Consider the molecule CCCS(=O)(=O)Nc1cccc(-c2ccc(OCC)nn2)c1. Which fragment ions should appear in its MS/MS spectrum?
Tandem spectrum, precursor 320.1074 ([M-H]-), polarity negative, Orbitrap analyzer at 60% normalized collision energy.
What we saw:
# Intense (>30%)
185.0585 [C10H7N3O-], 186.0663 [C10H8N3O-], 213.0898 [C12H11N3O-]
# Moderate (5-30%)
63.9618 [O2S-], 129.0577, 158.0477, 184.0506 [C10H6N3O-], 212.0819 [C12H10N3O-], 214.0977 [C12H12N3O-], 222.0584, 292.0753 [C13H14N3O3S-]
# Faint (<5%)
156.0447
